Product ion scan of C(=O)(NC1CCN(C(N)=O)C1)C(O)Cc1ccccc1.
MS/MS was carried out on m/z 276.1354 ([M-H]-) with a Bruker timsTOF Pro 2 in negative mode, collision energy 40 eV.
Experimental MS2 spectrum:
m/z (Th): 91.0553, 103.0554, 111.0561, 113.0714, 119.0494, 141.0667, 213.1027, 215.1191
Abund: 10, 11, 19, 12, 9, 100, 6, 44
annotation: C7H7-, C8H7-, C5H7N2O-, C5H9N2O-, C8H7O-, C6H9N2O2-, C13H13N2O-, C13H15N2O-
Collision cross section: 168.3
